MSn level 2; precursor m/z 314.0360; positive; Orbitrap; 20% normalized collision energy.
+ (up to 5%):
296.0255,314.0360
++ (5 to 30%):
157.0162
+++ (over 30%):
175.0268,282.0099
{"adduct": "[M+H]+", "neutral_mass": "313.0288", "precursor_ion": "C12H13ClN3O3S+", "formula": "C12H12ClN3O3S", "rdbe": "8", "groups": "ester, amide, methoxy, thiophene, pyrazole, aryl chloride", "smiles": "c1(C(=O)Nc2ccsc2C(=O)OC)nn(CC)cc1Cl"}
